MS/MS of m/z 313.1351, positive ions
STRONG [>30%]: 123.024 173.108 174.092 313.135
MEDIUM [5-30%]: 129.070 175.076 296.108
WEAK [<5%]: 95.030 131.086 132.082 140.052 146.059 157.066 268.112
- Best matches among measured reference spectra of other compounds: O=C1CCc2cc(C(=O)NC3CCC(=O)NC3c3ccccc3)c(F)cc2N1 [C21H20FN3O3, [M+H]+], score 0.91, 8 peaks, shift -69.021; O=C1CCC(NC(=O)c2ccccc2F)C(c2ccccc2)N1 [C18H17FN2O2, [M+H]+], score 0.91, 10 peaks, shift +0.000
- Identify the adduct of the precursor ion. [M+H]+
- Possible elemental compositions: C18H17FN2O2 (+1.3 ppm), C10H21FN4O4S (+3.4 ppm), C13H18ClFN6 (+4.1 ppm); 40 CHNOPSFCl formulas within 10 ppm
- Chemical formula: C18H17FN2O2
- Assign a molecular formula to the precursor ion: C18H18FN2O2+
- Suggested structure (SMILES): O=C1CCC(NC(=O)c2cccc(F)c2)C(c2ccccc2)N1
- Title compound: rac-3-fluoro-N-[(2R,3S)-6-oxo-2-phenylpiperidin-3-yl]benzamide
- MS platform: Bruker timsTOF Pro 2
- Collision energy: 20 eV
- CCS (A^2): 177.1
